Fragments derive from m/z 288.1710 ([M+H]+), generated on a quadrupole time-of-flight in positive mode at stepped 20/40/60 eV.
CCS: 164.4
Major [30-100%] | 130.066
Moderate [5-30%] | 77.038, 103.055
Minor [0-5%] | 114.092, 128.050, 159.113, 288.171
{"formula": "C16H21N3O2", "smiles": "COCC1(C(N)=O)CCCN1Cc1cccc2[nH]ccc12"}
